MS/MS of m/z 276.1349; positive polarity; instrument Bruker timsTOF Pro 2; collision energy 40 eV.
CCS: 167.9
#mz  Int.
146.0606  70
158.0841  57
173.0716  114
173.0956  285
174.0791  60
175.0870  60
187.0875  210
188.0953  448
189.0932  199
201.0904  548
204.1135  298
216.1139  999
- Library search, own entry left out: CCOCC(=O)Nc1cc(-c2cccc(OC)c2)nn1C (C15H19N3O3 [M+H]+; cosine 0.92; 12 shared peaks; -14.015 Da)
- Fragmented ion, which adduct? [M+H]+
- Calculate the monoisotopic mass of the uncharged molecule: 275.1270
- Provide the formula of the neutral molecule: C14H17N3O3
- Major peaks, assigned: 216.1139 C12H14N3O+; 204.1135 C11H14N3O+; 188.0953 C11H12N2O+
- Please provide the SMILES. COCC(=O)Nc1cc(-c2cccc(OC)c2)nn1C
- Compound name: 2-methoxy-N-[3-(3-methoxyphenyl)-1-methyl-1H-pyrazol-5-yl]acetamide
